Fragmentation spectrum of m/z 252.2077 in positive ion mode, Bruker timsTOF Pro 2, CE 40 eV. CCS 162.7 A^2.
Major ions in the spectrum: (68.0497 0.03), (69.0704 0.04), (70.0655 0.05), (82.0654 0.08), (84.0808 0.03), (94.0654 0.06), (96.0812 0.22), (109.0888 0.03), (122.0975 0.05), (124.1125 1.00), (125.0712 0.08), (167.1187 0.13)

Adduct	[M+H]+
Fragments	167.1187 C9H15N2O+; 124.1125 C8H14N+; 96.0812 C6H10N+
Diagnostic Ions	84.0808 = tetrahydropyridinium (piperidine type)
Formula	C14H25N3O
Groups	tertiary amine, urea, piperidine
Smiles	C=CCN1CCC(NC(=O)NC2CCCC2)CC1
Name	3-cyclopentyl-1-[1-(prop-2-en-1-yl)piperidin-4-yl]urea
